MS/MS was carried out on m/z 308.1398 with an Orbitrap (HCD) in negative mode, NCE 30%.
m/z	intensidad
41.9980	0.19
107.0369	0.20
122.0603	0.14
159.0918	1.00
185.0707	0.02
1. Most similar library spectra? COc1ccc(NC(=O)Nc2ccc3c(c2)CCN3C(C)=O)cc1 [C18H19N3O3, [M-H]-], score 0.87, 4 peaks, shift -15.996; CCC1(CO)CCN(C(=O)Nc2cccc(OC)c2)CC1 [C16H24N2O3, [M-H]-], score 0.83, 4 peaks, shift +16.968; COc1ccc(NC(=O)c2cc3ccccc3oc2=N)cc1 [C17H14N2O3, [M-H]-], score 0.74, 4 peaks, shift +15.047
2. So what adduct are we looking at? [M-H]-
3. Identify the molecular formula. C18H19N3O2
4. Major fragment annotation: 159.0918 C10H11N2-, 122.0603 C7H8NO-, 107.0369 C6H5NO-, 41.9980 CNO-
5. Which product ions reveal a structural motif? 41.9980 = cyanate
6. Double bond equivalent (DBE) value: 11
7. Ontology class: Benzenoids / Benzene and substituted derivatives
8. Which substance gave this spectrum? 1-[2-(1H-indol-3-yl)ethyl]-3-(2-methoxyphenyl)urea
9. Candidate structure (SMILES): COc1ccccc1NC(=O)NCCc1c[nH]c2ccccc12
